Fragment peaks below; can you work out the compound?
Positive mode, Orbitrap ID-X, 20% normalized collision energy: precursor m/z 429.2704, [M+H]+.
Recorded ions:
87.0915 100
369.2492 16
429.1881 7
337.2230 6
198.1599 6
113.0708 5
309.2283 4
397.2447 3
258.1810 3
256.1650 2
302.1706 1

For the [M+H]+ case the neutral comes to 429.2704 - 1.0073 = 428.2631 Da.
Formula: C20H36N4O6, -0.8 ppm, RDBE 5 (one of 34 candidates at 5 ppm).
Can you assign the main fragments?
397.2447 C19H33N4O5+, loss of methanol (CH4O)
369.2492 C18H33N4O4+, loss of C2H4O2
337.2230 C17H29N4O3+, loss of C3H8O3
309.2283 C16H29N4O2+, loss of C4H8O4
198.1599 C10H20N3O+, loss of C10H17NO5
113.0708 C5H9N2O+, loss of C15H28N2O5
87.0915 C4H11N2+, loss of C16H26N2O6
The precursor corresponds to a C20H36N4O6 species with structure O(C)C(=O)C(NC(=O)N1CCN(C(=O)NC(C(=O)OC)C(C)CC)CC1)C(C)CC.
